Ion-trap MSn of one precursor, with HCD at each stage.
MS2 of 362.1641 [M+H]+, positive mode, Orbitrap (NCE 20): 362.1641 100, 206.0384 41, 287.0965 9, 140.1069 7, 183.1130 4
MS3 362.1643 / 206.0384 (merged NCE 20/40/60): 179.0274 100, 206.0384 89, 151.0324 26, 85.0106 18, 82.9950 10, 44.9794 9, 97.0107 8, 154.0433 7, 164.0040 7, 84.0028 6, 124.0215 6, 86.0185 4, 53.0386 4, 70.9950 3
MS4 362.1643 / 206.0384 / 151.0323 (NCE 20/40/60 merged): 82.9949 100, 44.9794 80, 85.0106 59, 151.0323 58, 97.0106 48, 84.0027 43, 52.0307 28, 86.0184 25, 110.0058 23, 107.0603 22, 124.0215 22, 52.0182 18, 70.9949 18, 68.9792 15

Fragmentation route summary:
C17H24N5O2S+, minus C8H16N2O gives C9H8N3OS+, minus C2HNO gives C7H7N2S+
- Which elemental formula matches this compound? C17H23N5O2S
- Structure, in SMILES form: c1nn(-c2nc(CC)cs2)cc1C(=O)N1CCC2OCCN(C)C2C1
